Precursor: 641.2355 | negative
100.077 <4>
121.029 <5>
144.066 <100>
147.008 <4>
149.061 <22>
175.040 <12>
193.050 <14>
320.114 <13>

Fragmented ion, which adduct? [2M-H]-. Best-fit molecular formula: C16H19NO6. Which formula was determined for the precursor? C32H37N2O12-. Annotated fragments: 320.114 C16H18NO6-; 193.050 C10H9O4-; 175.040 C10H7O3-; 149.061 C9H9O2-; 144.066 C6H10NO3-. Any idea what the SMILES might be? O=C(O)CC1CN(C(=O)Cc2ccc3c(c2)OCCO3)CCO1. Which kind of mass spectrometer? Bruker timsTOF Pro 2. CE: 60 eV. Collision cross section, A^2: 236.8.
